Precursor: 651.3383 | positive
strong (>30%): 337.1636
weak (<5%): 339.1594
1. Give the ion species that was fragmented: [2M+Na]+
2. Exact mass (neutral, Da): 314.1743
3. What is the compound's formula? C17H22N4O2
4. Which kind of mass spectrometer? Bruker timsTOF Pro 2
5. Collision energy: 20/40/60 eV combined
6. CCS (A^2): 248.6
